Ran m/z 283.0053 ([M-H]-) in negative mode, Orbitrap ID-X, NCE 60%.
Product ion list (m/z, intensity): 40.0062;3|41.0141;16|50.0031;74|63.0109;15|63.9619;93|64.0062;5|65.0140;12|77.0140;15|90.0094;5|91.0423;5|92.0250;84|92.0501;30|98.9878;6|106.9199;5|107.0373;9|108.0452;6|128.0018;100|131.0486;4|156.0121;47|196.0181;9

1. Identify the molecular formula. C10H9ClN4O2S
2. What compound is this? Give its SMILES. Nc1ccc(S(=O)(=O)Nc2ccc(Cl)nn2)cc1
3. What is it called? Sulfachloropyridazine
